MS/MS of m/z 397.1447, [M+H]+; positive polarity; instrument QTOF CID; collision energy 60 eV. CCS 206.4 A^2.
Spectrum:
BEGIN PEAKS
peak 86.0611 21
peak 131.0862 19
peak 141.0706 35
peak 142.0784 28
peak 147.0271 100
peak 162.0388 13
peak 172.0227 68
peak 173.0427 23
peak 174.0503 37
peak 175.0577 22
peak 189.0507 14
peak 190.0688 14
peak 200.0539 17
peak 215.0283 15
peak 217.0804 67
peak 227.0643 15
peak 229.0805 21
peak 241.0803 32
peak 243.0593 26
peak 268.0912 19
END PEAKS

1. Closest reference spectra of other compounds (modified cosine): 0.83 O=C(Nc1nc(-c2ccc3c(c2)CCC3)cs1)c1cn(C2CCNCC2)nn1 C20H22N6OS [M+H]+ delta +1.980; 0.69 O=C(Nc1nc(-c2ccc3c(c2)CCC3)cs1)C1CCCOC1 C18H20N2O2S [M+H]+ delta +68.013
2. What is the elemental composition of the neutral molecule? C19H20N6O2S
3. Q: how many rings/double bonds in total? 13
4. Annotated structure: CN(C)C(=O)Cn1cc(C(=O)Nc2nc(-c3ccc4c(c3)CCC4)cs2)nn1
